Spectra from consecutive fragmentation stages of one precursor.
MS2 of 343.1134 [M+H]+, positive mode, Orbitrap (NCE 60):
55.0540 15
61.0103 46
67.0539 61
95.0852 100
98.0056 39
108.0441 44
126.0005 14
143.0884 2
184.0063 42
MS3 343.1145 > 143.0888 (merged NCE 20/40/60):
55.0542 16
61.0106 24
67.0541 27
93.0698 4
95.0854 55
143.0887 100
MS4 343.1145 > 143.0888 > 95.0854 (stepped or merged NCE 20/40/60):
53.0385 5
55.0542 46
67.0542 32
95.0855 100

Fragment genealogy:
C15H23N2O3S2+ -(C7H8N2O3S)-> C8H15S+ -(CH4S)-> C7H11+
FORMULA	C15H22N2O3S2
SMILES	CS(=O)(=O)c1cccnc1C(=O)NC1CCC(CSC)CC1
